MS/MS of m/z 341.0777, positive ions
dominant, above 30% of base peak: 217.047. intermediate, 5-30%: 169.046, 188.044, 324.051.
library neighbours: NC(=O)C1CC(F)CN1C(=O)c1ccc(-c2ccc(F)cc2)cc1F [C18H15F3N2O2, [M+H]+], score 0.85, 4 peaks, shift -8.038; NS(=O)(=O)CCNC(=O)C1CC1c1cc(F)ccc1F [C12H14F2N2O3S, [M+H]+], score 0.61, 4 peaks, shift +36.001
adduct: [M+H]+
formula: C15H14F2N2O3S
smiles: NS(=O)(=O)CCNC(=O)c1ccc(-c2ccc(F)cc2)cc1F
name: 3,4'-difluoro-N-(2-sulfamoylethyl)-[1,1'-biphenyl]-4-carboxamide
instrument: Bruker timsTOF Pro 2
collision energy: stepped 20/40/60 eV
ccs: 177.9
